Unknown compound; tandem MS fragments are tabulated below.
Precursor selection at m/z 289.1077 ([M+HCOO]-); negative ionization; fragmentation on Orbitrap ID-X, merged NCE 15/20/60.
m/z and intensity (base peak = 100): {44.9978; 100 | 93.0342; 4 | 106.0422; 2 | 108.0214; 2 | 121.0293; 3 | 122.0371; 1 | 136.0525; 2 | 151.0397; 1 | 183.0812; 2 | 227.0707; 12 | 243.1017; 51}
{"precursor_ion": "C16H17O5-", "formula": "C15H16O3", "np_class": "Shikimates and Phenylpropanoids / Stilbenoids / Monomeric stilbenes", "name": "batatasin III", "smiles": "Oc1cccc(CCc2cc(O)cc(OC)c2)c1", "reported_from": "Dendrobium amoenum, Bulbophyllum guttulatum, Bulbophyllum fuscopurpureum, Dioscorea alata, among others"}
